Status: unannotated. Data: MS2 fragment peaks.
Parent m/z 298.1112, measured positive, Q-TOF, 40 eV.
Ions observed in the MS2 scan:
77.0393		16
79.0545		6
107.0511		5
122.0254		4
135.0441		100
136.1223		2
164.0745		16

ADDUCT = [M+H]+
FORMULA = C14H19NO4S
SMILES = Cc1ccc(O)c(C(=O)N2CCC(C)S(=O)(=O)CC2)c1
